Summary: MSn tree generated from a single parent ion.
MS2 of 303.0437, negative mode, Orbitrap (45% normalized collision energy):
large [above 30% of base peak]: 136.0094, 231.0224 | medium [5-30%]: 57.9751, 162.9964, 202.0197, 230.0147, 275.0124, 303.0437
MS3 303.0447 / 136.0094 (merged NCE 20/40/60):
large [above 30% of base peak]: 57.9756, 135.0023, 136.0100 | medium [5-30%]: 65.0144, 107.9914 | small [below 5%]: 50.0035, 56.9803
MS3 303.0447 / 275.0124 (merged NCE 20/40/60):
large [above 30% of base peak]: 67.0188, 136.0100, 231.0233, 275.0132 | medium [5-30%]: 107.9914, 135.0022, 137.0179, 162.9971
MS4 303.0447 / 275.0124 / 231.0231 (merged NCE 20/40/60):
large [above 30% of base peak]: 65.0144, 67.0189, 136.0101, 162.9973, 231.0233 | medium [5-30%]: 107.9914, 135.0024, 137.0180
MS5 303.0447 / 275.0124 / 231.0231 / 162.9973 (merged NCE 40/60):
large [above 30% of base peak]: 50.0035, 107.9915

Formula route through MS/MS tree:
C14H11N2O4S-, minus C8H7O4 gives C6H4N2S-
C14H11N2O4S-, minus C2H4 gives C12H7N2O4S-, minus CO2 gives C11H7N2O2S-, minus C4H4O gives C7H3N2OS-
Q: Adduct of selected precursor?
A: [M-H]-
Q: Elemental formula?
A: C14H12N2O4S
Q: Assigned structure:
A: CCOC(=O)c1sc(NC(=O)c2ccco2)c(C#N)c1C
